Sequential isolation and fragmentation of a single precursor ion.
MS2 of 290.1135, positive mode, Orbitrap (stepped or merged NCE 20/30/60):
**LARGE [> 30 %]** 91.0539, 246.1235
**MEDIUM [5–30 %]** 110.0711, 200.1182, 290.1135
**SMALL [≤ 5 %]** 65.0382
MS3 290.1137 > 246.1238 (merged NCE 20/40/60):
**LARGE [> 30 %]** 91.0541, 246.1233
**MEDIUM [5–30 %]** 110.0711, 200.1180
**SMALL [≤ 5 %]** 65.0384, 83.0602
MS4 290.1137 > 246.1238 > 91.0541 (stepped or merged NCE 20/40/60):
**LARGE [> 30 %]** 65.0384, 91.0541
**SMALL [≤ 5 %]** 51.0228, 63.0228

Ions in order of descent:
C14H16N3O4+ -(CO2)-> C13H16N3O2+ -(C6H9N3O2)-> C7H7+
1. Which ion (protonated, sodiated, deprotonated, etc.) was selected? [M+H]+
2. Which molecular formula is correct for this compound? C14H15N3O4
3. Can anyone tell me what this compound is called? Z-His-OH
4. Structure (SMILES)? O=C(NC(Cc1cnc[nH]1)C(=O)O)OCc1ccccc1
